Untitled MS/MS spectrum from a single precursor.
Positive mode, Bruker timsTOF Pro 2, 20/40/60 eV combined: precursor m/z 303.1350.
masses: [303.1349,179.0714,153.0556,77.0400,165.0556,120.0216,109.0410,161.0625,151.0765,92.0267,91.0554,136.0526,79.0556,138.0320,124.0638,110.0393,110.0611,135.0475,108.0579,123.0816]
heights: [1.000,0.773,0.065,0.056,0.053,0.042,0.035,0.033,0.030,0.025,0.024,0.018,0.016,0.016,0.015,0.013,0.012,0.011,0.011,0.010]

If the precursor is [M+H]+, then M = 303.1350 - 1.0073 = 302.1277 Da.
Within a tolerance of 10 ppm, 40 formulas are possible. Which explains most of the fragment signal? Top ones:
C13H19FN2O5 -0.3 ppm, 100%
C9H18N8O2S +1.3 ppm, 100%
C16H18N2O4 +3.5 ppm, 98%
C9H15FN8O3 +8.6 ppm, 100%
Parsimony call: C16H18N2O4 (+3.5 ppm, RDBE 9) beats C13H19FN2O5, which covers the fragments equally but needs more heteroatom kinds.
Here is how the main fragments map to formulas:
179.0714 C10H11O3+, loss of C6H8N2O
165.0556 C9H9O3+, loss of C7H10N2O
161.0625 C10H9O2+, loss of C6H10N2O2
153.0556 C8H9O3+, loss of C8H10N2O
151.0765 C9H11O2+, loss of C7H8N2O2
120.0216 C7H4O2+, loss of C9H15N2O2
109.0410 C5H5N2O+, loss of C11H14O3
77.0400 C6H5+, loss of C10H14N2O4; phenyl
Formula C16H18N2O4 - structure COc1ccc(NCc2cc(OC)c3c(c2)OCCO3)cn1.
